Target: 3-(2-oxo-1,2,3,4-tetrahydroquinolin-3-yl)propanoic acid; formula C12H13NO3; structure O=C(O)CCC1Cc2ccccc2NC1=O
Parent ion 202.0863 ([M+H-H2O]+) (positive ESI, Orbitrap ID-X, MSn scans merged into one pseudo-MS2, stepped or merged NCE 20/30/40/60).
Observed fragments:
51.0229:8[C4H3+] 75.0228:4[C6H3+] 77.0385:8[C6H5+] 91.0542:4[C7H7+] 95.0491:11[C6H7O+] 103.0541:3[C8H7+] 104.0495:14[C7H6N+] 118.0651:6[C8H8N+] 119.0491:3[C8H7O+] 128.0495:13[C9H6N+] 130.0651:10[C9H8N+] 131.0729:4[C9H9N+] 132.0444:47[C8H6NO+] 133.0523:2[C8H7NO+] 146.0600:38[C9H8NO+] 146.0963:14[C10H12N+] 158.0600:13[C10H8NO+] 174.0914:100[C11H12NO+] 202.0863:20[C12H12NO2+]
